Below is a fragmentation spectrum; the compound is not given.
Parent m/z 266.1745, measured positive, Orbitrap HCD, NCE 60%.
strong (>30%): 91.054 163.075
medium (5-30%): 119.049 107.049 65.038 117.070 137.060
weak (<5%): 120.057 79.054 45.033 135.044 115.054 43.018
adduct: [M+H]+
precursor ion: C15H24NO3+
fragments: 163.075 C10H11O2+, 137.060 C8H9O2+, 120.057 C8H8O+, 119.049 C8H7O+, 117.070 C9H9+, 107.049 C7H7O+, 91.054 C7H7+, 65.038 C5H5+
formula: C15H23NO3
smiles: CC(NCC(O)C(C)C)c1ccc2c(c1)OCCO2
